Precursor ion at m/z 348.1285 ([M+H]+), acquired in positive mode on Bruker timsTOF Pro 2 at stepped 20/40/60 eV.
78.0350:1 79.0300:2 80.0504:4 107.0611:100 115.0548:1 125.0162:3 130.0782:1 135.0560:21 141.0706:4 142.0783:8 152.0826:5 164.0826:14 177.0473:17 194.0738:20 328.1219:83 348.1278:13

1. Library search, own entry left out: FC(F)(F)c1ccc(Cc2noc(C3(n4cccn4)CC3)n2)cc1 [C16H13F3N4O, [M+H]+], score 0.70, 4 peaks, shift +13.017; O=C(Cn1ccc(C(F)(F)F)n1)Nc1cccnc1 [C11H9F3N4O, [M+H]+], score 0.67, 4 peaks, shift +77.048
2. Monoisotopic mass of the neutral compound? 347.1201
3. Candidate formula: C18H19ClFN3O
4. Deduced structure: C1CN(C(=O)C(C)c2ncccn2)CCC1(F)c1ccccc1Cl
